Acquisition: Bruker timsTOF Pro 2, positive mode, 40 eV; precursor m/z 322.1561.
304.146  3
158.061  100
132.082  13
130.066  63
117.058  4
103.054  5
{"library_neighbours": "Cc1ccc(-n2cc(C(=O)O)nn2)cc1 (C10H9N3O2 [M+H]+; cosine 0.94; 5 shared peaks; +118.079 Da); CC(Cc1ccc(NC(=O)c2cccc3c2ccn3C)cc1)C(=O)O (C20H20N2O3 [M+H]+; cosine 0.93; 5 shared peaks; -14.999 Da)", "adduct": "[M+H]+", "neutral_mass": "321.1477", "candidate_formulas": "C19H19N3O2 (+3.4 ppm), C9H23N9S2 (-9.2 ppm), C12H24FN5S2 (+9.7 ppm); 33 CHNOPSFCl formulas within 10 ppm", "formula": "C19H19N3O2", "neutral_losses": "H2O (water) to 304.146", "smiles": "CCC(=O)Nc1cccc(NC(=O)c2cccc3c2ccn3C)c1"}
